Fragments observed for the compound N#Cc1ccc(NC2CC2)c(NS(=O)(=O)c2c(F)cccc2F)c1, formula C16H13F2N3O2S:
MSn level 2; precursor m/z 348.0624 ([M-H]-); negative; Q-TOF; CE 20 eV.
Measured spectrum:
strong (>30%): 348.063 [C16H12F2N3O2S-] 113.021 [C6H3F2-] 328.057 [C16H11FN3O2S-] 176.983 [C6H3F2O2S-]
medium (5-30%): 223.055
weak (<5%): 234.035 [C10H8N3O2S-] 93.015 264.094
CCS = 174.2
